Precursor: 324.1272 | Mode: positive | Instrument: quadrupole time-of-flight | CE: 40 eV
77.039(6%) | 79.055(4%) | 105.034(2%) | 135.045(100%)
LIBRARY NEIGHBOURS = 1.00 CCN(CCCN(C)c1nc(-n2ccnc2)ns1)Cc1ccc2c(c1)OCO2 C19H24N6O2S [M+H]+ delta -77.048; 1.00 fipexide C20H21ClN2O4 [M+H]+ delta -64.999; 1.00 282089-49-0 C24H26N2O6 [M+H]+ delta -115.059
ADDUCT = [M+H]+
CANDIDATE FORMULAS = C16H21NO4S (+2.5 ppm), C14H23F2NOS2 (+3.1 ppm), C14H24ClFNO2P (-5.6 ppm), C11H19F2N5O2S (-8.8 ppm), C9H13F4N9 (-9.5 ppm); 44 CHNOPSFCl formulas within 10 ppm
FORMULA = C16H21NO4S
FRAGMENTS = 135.045 C8H7O2+; 79.055 C6H7+; 77.039 C6H5+
DIAGNOSTIC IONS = 77.039 = phenyl
GROUPS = sulfone; tertiary amine; benzene ring; piperidine
SMILES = O=S1(=O)CCC2(CCCN(Cc3cccc4c3OCO4)C2)C1
